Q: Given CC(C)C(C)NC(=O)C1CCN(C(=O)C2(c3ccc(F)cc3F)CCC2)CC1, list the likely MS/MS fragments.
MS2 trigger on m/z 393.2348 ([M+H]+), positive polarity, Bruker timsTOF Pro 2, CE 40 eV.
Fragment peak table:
strong (>30%): 167.067 [C10H9F2+]
medium (5-30%): 127.036 [C7H5F2+] 139.036 [C8H5F2+] 112.076 [C6H10NO+]
weak (<5%): 147.061 199.181 [C11H23N2O+] 111.093 [C6H11N2+]
Ion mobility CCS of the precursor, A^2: 195.2
